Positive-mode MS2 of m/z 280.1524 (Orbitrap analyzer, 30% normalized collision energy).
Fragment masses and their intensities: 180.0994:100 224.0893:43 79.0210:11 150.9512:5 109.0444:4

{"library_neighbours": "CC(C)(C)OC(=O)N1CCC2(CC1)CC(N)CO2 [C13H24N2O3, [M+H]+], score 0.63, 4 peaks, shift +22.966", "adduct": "[M+Na]+", "formula": "C13H23NO4", "smiles": "CCOC(=O)C1CCCN(C(=O)OC(C)(C)C)C1"}
